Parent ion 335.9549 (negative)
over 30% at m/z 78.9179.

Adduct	[M-H]-
Formula	C10H12BrNO5S
Fragments	78.9179 Br-
Diagnostic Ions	78.9179 = bromide
Rdbe	5
Smiles	CCN(C1CC1)S(=O)(=O)c1cc(C(=O)O)oc1Br
Instrument	Bruker timsTOF Pro 2
Collision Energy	60 eV
Ccs	184.1
